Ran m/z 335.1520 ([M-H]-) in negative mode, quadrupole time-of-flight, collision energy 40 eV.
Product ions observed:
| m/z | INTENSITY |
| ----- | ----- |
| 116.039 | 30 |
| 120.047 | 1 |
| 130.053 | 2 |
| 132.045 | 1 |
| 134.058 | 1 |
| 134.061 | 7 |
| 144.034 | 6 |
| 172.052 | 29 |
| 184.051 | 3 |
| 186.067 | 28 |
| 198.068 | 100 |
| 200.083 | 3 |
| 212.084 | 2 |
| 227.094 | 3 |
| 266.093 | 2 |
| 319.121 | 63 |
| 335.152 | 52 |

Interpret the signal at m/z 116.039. C7H4N2-
What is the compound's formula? C19H20N4O2
Which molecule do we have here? 5-[4-(3-methoxyphenyl)piperazine-1-carbonyl]-1H-1,3-benzodiazole
Enter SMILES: COc1cccc(N2CCN(C(=O)c3ccc4[nH]cnc4c3)CC2)c1
